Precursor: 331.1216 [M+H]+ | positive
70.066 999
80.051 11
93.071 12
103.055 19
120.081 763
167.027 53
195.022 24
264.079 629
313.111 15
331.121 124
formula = C18H19ClN2O2
rdbe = 10
name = 2-[1-(6-chloro-3,4-dihydro-2H-1-benzopyran-3-carbonyl)pyrrolidin-2-yl]-1H-pyrrole
smiles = O=C(C1COc2ccc(Cl)cc2C1)N1CCCC1c1ccc[nH]1
instrument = Bruker timsTOF Pro 2
collision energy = 20 eV
ccs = 175.6
